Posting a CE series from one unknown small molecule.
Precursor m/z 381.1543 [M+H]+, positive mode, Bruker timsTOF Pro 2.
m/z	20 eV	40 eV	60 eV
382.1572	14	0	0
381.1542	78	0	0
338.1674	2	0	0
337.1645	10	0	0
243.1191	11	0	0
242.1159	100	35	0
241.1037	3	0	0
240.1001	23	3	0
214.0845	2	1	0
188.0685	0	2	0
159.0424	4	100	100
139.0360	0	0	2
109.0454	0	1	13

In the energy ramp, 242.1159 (C13H15F3N+) starts as the base peak and 159.0424 (C8H6F3+) ends as it.
FORMULA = C18H19F3N4O2
SMILES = O=C(O)c1ccc(NC2CCN(Cc3cccc(C(F)(F)F)c3)CC2)nn1
